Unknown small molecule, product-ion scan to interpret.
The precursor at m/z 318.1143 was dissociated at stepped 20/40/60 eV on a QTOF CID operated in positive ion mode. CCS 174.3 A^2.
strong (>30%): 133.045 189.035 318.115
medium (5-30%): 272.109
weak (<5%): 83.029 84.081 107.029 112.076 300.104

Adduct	[M+H]+
Formula	C17H16FNO4
Smiles	CC1(C(=O)O)CCN(C(=O)c2ccc(-c3ccc(F)cc3)o2)C1
Name	1-[5-(4-fluorophenyl)furan-2-carbonyl]-3-methylpyrrolidine-3-carboxylic acid
